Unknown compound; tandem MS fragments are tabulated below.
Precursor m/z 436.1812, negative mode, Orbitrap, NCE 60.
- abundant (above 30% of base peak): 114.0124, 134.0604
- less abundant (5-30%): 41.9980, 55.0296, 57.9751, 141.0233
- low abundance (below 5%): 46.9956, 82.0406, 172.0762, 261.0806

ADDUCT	[M-H]-
FORMULA	C23H27N5O2S
GROUPS	amide, thioether, benzene ring
SMILES	CCc1cccc(C)c1NC(=O)CSc1nnc(CNC(=O)c2cccc(C)c2)n1C
